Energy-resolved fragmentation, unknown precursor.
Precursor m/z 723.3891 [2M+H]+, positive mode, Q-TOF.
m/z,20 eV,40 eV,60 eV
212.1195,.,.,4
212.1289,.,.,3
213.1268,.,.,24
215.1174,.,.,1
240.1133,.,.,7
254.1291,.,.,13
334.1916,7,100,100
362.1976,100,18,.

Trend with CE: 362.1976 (C21H24N5O+) dominant early, 334.1916 (C21H24N3O+) dominant late.
{"formula": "C21H23N5O", "name": "3-[3-(but-3-yn-1-yl)-3H-diazirin-3-yl]-N-(4-{5H,6H,7H,8H-imidazo[1,2-a]pyridin-2-yl}phenyl)propanamide", "smiles": "C#CCCC1(CCC(=O)Nc2ccc(-c3cn4c(n3)CCCC4)cc2)N=N1"}
